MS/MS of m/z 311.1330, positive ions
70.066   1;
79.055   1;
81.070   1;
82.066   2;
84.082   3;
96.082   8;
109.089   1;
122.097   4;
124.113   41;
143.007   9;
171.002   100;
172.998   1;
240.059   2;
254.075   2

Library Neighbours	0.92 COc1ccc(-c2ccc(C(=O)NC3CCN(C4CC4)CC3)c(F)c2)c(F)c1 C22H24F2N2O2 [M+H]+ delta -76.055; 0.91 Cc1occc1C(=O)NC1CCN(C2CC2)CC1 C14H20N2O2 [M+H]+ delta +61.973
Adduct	[M+H]+
Formula	C16H20ClFN2O
Precursor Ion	C16H21ClFN2O+
Fragments	171.002 C8H5ClFO+; 143.007 C7H5ClF+; 124.113 C8H14N+; 96.082 C6H10N+; 84.082 C5H10N+
Smiles	Cc1cc(C(=O)NC2CCN(C3CC3)CC2)c(Cl)cc1F
Instrument	Bruker timsTOF Pro 2
Collision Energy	40 eV
Ccs	170.3
